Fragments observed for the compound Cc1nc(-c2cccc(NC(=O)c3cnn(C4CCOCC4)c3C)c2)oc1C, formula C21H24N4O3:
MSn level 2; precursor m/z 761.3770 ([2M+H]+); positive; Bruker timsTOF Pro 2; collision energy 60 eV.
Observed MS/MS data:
m/z, Int. (%), label
381.1918, 100, C21H25N4O3+
297.1355, 49, C16H17N4O2+
193.0974, 9, C10H13N2O2+
273.1715, 3, 
CCS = 283.7
